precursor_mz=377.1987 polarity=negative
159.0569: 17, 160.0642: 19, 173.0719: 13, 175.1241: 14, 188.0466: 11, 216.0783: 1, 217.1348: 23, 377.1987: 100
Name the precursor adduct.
[M-H]-
Candidate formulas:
C22H26N4O2 (+1.1 ppm), C10H29F2N8O3P (-2.3 ppm), C18H34O6S (-4.3 ppm), C17H26F4N4O (+4.5 ppm), C19H36ClO3P (-8.2 ppm); 52 CHNOPSFCl formulas within 10 ppm
Molecular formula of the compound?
C22H26N4O2
Assign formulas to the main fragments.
217.1348 C13H17N2O-, 175.1241 C11H15N2-, 173.0719 C10H9N2O-, 160.0642 C9H8N2O-, 159.0569 C9H7N2O-
Structure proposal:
n1oc(CCc2c(C)[nH]c(=O)c(C#N)c2C)nc1C12CC3CC(CC(C3)C1)C2
Instrument:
Bruker timsTOF Pro 2
Collision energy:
40 eV
Collision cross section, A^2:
202.5
